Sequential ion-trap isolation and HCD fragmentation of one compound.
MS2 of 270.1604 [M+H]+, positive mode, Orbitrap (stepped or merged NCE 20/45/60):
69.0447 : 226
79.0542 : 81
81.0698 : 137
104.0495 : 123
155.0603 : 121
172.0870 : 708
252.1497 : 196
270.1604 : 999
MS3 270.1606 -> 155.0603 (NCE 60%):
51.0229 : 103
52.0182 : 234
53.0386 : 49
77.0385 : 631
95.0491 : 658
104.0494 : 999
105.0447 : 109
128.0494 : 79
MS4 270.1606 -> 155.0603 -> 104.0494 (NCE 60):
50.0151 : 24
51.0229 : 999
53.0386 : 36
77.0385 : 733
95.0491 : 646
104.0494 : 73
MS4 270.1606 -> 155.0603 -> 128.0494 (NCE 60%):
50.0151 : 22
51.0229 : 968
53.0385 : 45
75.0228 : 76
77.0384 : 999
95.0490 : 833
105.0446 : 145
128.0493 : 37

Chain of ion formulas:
C16H20N3O+ -(C6H13NO)-> C10H7N2+ -(C3HN)-> C7H6N+
C16H20N3O+ -(C6H13NO)-> C10H7N2+ -(CHN)-> C9H6N+
- Give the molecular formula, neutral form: C16H19N3O
- Canonical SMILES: OC1CCCCC1Nc1ccnc(-c2ccccc2)n1
